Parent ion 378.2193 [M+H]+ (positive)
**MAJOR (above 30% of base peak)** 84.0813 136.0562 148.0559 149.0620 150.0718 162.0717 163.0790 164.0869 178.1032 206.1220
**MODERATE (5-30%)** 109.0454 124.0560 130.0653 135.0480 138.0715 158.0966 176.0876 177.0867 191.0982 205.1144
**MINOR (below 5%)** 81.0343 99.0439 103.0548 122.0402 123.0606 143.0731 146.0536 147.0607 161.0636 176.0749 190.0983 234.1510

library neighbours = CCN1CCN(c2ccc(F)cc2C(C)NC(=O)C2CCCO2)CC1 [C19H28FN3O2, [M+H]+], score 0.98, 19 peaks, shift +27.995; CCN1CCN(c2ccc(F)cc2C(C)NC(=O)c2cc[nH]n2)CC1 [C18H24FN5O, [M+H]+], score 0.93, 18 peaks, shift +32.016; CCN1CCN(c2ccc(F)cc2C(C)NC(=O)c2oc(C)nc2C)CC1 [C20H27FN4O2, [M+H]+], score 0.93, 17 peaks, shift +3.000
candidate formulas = C20H28FN3O3 (+1.5 ppm), C10H29F2N9O2S (-3.4 ppm), C20H28F5N (-5.7 ppm), C13H31N9S2 (-6.3 ppm), C12H29F2N5O6 (+9.1 ppm); 44 CHNOPSFCl formulas within 10 ppm
formula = C20H28FN3O3
smiles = CCN1CCN(c2ccc(F)cc2C(C)NC(=O)C2(C(=O)O)CCC2)CC1
instrument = Bruker timsTOF Pro 2
collision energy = 60 eV
ccs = 185.6
